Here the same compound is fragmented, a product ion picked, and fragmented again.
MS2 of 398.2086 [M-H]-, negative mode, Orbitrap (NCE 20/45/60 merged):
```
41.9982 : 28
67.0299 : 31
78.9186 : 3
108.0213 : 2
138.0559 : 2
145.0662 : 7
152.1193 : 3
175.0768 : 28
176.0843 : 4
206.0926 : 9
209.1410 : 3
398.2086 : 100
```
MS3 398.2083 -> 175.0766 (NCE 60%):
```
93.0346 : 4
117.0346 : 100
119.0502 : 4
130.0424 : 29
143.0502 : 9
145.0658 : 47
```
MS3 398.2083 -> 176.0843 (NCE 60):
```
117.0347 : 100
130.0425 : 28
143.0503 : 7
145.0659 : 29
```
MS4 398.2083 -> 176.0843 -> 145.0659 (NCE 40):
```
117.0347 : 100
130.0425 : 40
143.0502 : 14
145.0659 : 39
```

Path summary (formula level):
C22H28N3O4- -(C11H17N3O2)-> C11H11O2-
C22H28N3O4- -(C11H16N3O2)-> C11H12O2- -(CH3O)-> C10H9O-
Determine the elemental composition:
C22H29N3O4
Structure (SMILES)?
COc1ccc(C2(C(=O)NC3CC(Cn4ccnc4)CC3O)CCOCC2)cc1
